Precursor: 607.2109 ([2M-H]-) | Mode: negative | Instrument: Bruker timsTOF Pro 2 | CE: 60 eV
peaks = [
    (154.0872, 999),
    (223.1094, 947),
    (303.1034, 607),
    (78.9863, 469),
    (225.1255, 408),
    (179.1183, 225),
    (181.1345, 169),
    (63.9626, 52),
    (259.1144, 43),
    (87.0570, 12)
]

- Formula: C12H20N2O5S
- Write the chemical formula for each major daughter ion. 223.1094 C11H15N2O3-; 154.0872 C8H12NO2-; 78.9863 CH3O2S-
- In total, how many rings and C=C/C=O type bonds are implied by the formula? 4
- Structure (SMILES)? CN(CC(=O)N1CC2CCCC2(C(=O)O)C1)S(C)(=O)=O
